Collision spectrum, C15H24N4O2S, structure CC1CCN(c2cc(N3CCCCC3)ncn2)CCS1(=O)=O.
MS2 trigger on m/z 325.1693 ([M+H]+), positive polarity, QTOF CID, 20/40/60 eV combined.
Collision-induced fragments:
135.0783 3
177.1180 2
178.1307 3
191.1297 20 C10H15N4+
205.1452 9 C11H17N4+
207.1606 3 C11H19N4+
217.1454 3 C12H17N4+
231.1608 6 C13H19N4+
259.1919 5 C15H23N4+
261.2076 12 C15H25N4+
325.1699 100 C15H25N4O2S+
